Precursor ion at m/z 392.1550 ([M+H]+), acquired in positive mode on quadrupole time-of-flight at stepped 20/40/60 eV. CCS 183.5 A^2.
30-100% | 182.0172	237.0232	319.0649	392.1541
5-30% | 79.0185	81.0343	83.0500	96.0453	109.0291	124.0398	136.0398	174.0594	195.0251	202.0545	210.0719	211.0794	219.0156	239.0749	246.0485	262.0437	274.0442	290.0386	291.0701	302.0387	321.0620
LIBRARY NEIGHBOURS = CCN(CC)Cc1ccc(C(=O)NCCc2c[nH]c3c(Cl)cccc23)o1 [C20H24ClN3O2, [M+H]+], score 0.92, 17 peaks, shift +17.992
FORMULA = C20H23ClFN3O2
FRAGMENTS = 319.0649 C16H13ClFN2O2+, 302.0387 C16H10ClFNO2+, 290.0386 C15H10ClFNO2+, 237.0232 C11H7ClFN2O+, 182.0172 C9H6ClFN+, 136.0398 C7H6NO2+, 124.0398 C6H6NO2+, 109.0291 C6H5O2+
GROUPS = amide; tertiary amine; benzene ring; indole; furan; aryl fluoride; aryl chloride
SMILES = CCN(CC)Cc1ccc(C(=O)NCCc2c[nH]c3cc(F)c(Cl)cc23)o1
